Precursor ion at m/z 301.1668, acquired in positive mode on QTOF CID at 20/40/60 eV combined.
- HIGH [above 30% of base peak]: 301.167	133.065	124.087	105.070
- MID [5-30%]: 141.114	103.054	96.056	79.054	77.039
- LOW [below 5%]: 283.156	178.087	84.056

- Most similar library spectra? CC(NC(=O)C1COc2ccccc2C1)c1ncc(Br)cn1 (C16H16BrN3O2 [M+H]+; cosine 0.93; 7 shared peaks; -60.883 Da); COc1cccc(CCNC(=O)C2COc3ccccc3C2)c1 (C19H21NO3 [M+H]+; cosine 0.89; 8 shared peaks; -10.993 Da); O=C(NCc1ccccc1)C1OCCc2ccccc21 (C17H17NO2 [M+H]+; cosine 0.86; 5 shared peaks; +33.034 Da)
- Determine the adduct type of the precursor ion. [M+H]+
- Formula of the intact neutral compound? C16H20N4O2
- Which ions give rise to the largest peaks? 141.114 C6H13N4+; 133.065 C9H9O+; 124.087 C6H10N3+; 105.070 C8H9+; 103.054 C8H7+; 96.056 C4H6N3+; 79.054 C6H7+; 77.039 C6H5+
- What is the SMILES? CCC(NC(=O)C1CCOc2ccccc21)c1nc(C)n[nH]1
